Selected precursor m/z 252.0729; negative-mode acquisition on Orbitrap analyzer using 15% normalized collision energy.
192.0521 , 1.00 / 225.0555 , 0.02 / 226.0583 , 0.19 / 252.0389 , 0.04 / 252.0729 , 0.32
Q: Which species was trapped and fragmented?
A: [M-H]-
Q: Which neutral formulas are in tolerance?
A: C8H15NO8 (+1.6 ppm), C9H19NO3S2 (-1.8 ppm), C9H11N5O4 (-3.7 ppm); 8 CHNOPSFCl formulas within 5 ppm
Q: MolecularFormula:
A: C9H11N5O4
Q: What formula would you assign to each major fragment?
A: 192.0521 C7H6N5O2-
Q: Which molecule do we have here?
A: neopterin
Q: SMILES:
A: Nc1nc(=O)c2nc(C(O)C(O)CO)cnc2[nH]1
